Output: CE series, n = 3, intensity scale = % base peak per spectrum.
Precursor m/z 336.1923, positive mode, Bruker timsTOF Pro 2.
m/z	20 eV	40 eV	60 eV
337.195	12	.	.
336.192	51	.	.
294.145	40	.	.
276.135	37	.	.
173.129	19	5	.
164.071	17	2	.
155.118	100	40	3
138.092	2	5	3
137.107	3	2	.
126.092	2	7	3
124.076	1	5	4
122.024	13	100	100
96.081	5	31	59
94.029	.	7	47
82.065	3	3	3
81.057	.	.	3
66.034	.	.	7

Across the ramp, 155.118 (C8H15N2O+) is the base peak at the low end and 122.024 (C6H4NO2+) at the high end.
Which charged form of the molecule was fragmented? [M+H]+. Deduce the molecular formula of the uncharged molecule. C17H25N3O4. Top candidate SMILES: CNC(=O)CC1(O)CCCN(C(=O)c2ccc(OC(C)C)nc2)C1. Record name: 2-{3-hydroxy-1-[6-(propan-2-yloxy)pyridine-3-carbonyl]piperidin-3-yl}-N-methylacetamide.
